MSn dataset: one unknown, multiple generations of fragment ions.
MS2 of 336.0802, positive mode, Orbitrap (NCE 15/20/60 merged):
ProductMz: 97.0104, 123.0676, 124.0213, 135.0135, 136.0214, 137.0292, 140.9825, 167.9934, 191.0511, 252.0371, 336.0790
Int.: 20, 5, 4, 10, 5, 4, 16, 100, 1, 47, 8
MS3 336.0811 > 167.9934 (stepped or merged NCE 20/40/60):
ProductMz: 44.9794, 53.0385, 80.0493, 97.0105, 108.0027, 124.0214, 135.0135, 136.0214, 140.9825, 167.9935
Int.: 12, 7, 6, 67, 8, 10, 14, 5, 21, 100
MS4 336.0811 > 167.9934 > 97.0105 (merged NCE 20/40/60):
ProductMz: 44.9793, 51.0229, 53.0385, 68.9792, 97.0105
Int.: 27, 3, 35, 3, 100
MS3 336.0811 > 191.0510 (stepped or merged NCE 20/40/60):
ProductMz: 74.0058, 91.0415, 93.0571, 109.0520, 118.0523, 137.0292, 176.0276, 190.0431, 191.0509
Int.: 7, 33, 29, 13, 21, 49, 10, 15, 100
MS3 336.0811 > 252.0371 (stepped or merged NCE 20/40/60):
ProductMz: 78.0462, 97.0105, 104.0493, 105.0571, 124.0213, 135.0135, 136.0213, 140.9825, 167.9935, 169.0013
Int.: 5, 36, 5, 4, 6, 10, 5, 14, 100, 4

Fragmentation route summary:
C11H14N9S2+ -(C4H8N8)-> C7H6NS2+
C11H14N9S2+ -(C2H4N4)-> C9H10N5S2+
1. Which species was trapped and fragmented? [M+H]+
2. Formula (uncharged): C11H13N9S2
3. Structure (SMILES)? Cn1nnnc1SCc1cccc(CSc2nnnn2C)n1
